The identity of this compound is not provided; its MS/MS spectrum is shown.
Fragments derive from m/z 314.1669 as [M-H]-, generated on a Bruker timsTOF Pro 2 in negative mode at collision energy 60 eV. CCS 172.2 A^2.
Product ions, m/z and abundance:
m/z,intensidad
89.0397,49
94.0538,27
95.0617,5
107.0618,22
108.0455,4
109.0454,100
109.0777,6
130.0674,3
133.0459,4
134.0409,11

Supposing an [M-H]- ion, M works out to 314.1669 + 1.0073 = 315.1742 Da.
Mass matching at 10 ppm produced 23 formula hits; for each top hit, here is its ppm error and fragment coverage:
C18H22FN3O -1.6 ppm, 100%
C11H19F2N9 +3.3 ppm, 97%
C15H23F2N3O2 -5.3 ppm, 100%
C16H27FNO2P -6.9 ppm, 74%
C17H27ClFNO -7.4 ppm, 68%
While C18H22FN3O and C15H23F2N3O2 explain an equal share of the peaks, the assignment goes to C18H22FN3O (-1.6 ppm, RDBE 9).
The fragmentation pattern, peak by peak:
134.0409 C8H5FN-, loss of C10H16N2O
109.0454 C7H6F-, loss of C11H15N3O
108.0455 C6H6NO-, loss of C12H15FN2
107.0618 C6H7N2-, loss of C12H14FNO
95.0617 C5H7N2-, loss of C13H14FNO
94.0538 C5H6N2-, loss of C13H15FNO
89.0397 C7H5-, loss of C11H16FN3O
Structural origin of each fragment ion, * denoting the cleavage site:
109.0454 *Cc1cccc(F)c1
107.0618 *Cc1c(C)n[nH]c1C
95.0617 *c1c(C)n[nH]c1C
94.0538 *c1c(C)n[nH]c1C
The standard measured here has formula C18H22FN3O and structure c1(F)cccc(CC2(NC(=O)Cc3c(C)n[nH]c3C)CCC2)c1.
